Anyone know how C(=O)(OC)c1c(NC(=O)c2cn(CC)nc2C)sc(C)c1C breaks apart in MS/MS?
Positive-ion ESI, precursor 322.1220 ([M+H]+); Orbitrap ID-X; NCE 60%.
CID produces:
109.0392[49.4] = C5H5N2O+
126.0002[27.6]
137.0704[34.8] = C7H9N2O+
152.0161[17.8] = C7H6NOS+
154.0317[26.7] = C7H8NOS+
166.0324[12.2] = C8H8NOS+
180.0111[100.0] = C8H6NO2S+
193.0431[12.3]
195.0579[16.7]
217.0430[11.7] = C11H9N2OS+
221.0373[49.3]
231.0208[12.0]
249.0306[21.7]
